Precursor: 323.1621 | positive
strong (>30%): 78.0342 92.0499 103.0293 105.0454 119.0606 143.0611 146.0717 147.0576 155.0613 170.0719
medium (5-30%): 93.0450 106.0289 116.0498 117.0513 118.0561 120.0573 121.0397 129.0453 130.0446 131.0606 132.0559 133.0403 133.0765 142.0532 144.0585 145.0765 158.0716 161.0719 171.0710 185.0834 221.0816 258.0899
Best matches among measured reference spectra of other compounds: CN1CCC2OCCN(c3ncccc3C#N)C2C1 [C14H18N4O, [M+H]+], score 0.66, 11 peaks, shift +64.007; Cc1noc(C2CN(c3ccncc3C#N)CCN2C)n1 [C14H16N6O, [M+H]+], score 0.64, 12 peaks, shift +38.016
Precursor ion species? [M+H]+
Exact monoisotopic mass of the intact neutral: 322.1542
Candidate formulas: C17H18N6O (+1.9 ppm), C16H28ClFOS (+4.6 ppm), C11H23ClN6O3 (+8.7 ppm); 39 CHNOPSFCl formulas within 10 ppm
From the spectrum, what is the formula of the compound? C17H18N6O
What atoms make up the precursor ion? C17H19N6O+
Functional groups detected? amide; nitrile; pyridine; piperazine
Connectivity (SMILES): CNC(=O)c1cccnc1N1CCN(c2ncccc2C#N)CC1
Which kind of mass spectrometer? Bruker timsTOF Pro 2
Which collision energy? 60 eV
Collision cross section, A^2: 178.1
